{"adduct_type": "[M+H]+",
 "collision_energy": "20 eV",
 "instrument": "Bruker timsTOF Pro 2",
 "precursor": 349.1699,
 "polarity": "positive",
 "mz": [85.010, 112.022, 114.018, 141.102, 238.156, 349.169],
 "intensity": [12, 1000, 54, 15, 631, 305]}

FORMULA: C17H24N4O2S
SMILES: Cc1ncsc1CN(C)CC1CCN(C(=O)c2c(C)noc2C)C1
